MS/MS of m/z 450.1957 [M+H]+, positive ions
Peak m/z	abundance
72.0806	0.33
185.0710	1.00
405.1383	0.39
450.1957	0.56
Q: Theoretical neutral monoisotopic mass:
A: 449.1885
Q: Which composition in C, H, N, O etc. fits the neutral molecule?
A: C24H27N5O2S
Q: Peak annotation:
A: 405.1383 C22H21N4O2S+, 185.0710 C11H9N2O+, 72.0806 C4H10N+
Q: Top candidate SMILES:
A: C(=O)(c1cnn(-c2ccccc2)c1C)N(CCN(C)C)c1nc2c(OC)ccc(C)c2s1
Q: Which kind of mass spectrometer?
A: Orbitrap ID-X
Q: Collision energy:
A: 20% (normalized)
